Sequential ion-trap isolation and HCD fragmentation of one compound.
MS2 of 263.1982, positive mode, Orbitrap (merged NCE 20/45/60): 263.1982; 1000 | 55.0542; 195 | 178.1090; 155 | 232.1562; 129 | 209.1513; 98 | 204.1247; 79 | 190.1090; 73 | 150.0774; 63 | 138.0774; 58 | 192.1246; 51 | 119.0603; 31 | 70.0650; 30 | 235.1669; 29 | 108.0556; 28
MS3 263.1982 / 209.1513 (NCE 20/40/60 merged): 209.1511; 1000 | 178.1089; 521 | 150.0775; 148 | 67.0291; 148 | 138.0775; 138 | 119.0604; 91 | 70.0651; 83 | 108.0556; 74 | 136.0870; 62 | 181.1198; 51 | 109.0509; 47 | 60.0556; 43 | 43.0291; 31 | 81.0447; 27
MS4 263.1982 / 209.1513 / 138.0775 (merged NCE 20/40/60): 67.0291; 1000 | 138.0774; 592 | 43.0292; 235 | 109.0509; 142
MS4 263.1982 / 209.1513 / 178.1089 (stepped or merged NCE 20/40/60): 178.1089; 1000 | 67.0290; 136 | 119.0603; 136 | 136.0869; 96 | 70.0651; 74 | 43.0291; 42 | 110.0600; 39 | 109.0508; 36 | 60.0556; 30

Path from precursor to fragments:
C13H23N6+, minus C4H6 gives C9H17N6+, minus C4H9N gives C5H8N5+
C13H23N6+, minus C4H6 gives C9H17N6+, minus CH5N gives C8H12N5+
Adduct: [M+H]+
Formula: C13H22N6
Name: Adriforant
Smiles: CNC1CCN(c2cc(NCC3CC3)nc(N)n2)C1
